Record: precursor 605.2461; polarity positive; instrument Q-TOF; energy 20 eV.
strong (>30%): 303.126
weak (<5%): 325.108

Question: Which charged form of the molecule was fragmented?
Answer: [2M+H]+
Question: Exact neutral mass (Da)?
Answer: 302.1179
Question: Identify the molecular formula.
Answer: C15H15FN4O2
Question: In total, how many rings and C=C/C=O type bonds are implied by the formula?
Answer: 10
